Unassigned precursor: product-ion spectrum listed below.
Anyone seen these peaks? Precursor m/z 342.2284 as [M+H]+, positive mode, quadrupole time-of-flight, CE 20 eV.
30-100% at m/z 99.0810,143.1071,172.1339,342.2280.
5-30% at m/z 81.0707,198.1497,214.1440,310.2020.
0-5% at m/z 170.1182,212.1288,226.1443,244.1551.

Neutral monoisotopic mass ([M+H]+): 342.2284 - 1.0073 = 341.2211 Da
Entry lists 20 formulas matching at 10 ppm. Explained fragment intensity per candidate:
C11H31N7O3S +0.6 ppm, 82%
C18H31NO5 +2.6 ppm, 96%
C16H33F2NO2S +3.3 ppm, 91%
Record: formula C18H31NO5; mass accuracy +2.6 ppm; RDBE 4; chosen by fragment support.
How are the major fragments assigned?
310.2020 C17H28NO4+, loss of methanol (CH4O)
214.1440 C11H20NO3+, loss of C7H12O2
172.1339 C9H18NO2+, loss of C9H14O3
143.1071 C8H15O2+, loss of C10H17NO3
99.0810 C6H11O+, loss of C12H21NO4
Putative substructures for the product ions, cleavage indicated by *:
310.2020 *C1CCC2OCCN(C(=O)C(C)OCC3CCCCO3)C2C1
214.1440 *CCN(*)C(=O)C(C)OCC1CCCCO1
172.1339 *N1CCOC2CCC(OC)CC21
143.1071 *C(C)OCC1CCCCO1
Identified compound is 1-(6-methoxy-octahydro-2H-1,4-benzoxazin-4-yl)-2-[(oxan-2-yl)methoxy]propan-1-one; C18H31NO5; COC1CCC2OCCN(C(=O)C(C)OCC3CCCCO3)C2C1
